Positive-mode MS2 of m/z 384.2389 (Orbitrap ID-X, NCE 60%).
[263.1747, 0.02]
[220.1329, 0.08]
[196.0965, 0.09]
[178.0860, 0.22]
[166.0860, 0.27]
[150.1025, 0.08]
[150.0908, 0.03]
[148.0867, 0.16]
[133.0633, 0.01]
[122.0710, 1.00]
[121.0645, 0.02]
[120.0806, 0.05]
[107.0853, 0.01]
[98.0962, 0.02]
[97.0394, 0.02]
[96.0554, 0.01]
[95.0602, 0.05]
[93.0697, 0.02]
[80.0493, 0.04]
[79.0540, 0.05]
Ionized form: [M+H]+
Formula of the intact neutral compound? C21H29N5O2
Formula, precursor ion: C21H30N5O2+
Key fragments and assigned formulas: 220.1329 C13H18NO2+, 178.0860 C10H12NO2+, 166.0860 C9H12NO2+, 148.0867 C8H10N3+, 122.0710 C6H8N3+
Precursor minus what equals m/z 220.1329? C8H12N4
Class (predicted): Organoheterocyclic compounds > Diazinanes > Piperazines
Proposed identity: Tandospirone
Which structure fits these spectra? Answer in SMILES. O=C1C2C3CCC(C3)C2C(=O)N1CCCCN1CCN(c2ncccn2)CC1
